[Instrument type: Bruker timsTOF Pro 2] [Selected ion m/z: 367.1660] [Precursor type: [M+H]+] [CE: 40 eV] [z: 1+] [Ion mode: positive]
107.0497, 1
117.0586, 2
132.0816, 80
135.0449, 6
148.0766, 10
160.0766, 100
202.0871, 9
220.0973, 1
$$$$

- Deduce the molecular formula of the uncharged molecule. C21H22N2O4
- What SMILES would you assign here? O=C(O)c1ccc(CN(C)C(=O)CCN2C(=O)CCc3ccccc32)cc1
